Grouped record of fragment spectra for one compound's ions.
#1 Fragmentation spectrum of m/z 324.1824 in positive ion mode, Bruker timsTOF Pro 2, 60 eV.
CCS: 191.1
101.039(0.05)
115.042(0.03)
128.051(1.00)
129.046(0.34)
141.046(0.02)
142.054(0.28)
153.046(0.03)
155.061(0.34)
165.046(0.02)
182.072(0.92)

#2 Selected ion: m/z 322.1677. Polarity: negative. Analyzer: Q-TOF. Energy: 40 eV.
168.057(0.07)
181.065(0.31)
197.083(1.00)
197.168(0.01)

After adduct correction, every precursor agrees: 323.1751 from 324.1824 as [M+H]+; 323.1750 from 322.1677 as [M-H]-.
Top-ranked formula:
C18H21N5O
Fragment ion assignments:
from the [M+H]+ precursor, 182.072 C11H8N3+; 155.061 C10H7N2+; 142.054 C9H6N2+; 128.051 C9H6N+
SMILES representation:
N#Cc1cccc(-c2c[nH]c(CNC(=O)NC3CCCCC3)n2)c1
